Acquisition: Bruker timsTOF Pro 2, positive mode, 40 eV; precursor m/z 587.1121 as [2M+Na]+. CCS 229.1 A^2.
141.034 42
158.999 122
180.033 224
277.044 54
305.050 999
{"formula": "C11H14N4OS2", "groups": "thioether, thiophene", "smiles": "c1csc(Cn2nnnc2SCC2CCCO2)c1"}
